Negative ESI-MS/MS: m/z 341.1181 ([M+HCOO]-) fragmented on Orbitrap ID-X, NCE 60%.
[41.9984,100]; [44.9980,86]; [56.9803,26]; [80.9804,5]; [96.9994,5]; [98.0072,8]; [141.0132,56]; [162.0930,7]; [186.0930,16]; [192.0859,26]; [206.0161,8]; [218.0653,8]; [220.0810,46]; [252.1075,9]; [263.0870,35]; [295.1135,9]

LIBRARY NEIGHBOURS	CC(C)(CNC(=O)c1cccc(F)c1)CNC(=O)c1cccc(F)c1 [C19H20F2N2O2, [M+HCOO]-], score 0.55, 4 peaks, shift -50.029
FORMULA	C14H20N2O3S
DIAGNOSTIC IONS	41.9984 = cyanate
GROUPS	amide, methoxy, thiophene
SMILES	C1(OC)(C(=O)Nc2csc(C(N)=O)c2)CCCCCC1
